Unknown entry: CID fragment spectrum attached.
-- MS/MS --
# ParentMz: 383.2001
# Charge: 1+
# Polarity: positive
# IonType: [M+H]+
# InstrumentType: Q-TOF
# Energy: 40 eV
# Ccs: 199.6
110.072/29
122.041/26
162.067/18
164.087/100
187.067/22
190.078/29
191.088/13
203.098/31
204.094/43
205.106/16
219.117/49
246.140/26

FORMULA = C20H23FN6O
NAME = 3-{[1-(4-fluorophenyl)-5-propyl-1H-pyrazol-4-yl]amino}-1-(1-methyl-1H-pyrazol-4-yl)pyrrolidin-2-one
SMILES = CCCc1c(NC2CCN(c3cnn(C)c3)C2=O)cnn1-c1ccc(F)cc1
